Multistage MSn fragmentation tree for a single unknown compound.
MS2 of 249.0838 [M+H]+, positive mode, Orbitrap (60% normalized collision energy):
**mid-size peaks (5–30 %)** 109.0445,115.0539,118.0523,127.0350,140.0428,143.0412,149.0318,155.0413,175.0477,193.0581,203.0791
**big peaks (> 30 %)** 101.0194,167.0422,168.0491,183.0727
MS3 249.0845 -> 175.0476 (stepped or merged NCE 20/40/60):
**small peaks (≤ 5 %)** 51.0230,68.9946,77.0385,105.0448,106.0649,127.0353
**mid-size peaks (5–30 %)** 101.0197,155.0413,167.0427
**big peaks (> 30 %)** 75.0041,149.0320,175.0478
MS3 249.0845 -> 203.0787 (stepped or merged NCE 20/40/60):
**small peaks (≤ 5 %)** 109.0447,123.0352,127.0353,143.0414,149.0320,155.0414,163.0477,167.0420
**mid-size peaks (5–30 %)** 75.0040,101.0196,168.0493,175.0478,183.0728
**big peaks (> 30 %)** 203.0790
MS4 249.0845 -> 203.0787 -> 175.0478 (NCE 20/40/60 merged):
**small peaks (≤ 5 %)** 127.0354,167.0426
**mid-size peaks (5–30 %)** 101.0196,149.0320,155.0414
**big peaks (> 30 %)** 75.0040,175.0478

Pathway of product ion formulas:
C10H12F3N2O2+ -(C3H6O2)-> C7H6F3N2+
C10H12F3N2O2+ -(CH2O2)-> C9H10F3N2+ -(C2H4)-> C7H6F3N2+
{"formula": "C10H11F3N2O2", "smiles": "CC(C(=O)O)n1nc(C(F)(F)F)cc1C1CC1"}
